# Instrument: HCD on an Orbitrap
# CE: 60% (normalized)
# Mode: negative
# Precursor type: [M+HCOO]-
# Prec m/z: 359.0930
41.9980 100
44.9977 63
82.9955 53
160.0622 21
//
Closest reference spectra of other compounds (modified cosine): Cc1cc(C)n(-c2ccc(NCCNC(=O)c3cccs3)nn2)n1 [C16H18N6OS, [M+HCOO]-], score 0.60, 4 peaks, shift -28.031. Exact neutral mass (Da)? 314.0950. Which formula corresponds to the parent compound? C14H14N6OS. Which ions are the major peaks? 160.0622 C7H6N5-; 82.9955 C4H3S-; 41.9980 CNO-. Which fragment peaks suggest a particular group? 41.9980 = cyanate. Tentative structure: O=C(NCCNc1ccc(-n2cccn2)nn1)c1cccs1. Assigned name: N-(2-((6-(1H-pyrazol-1-yl)pyridazin-3-yl)amino)ethyl)thiophene-2-carboxamide.
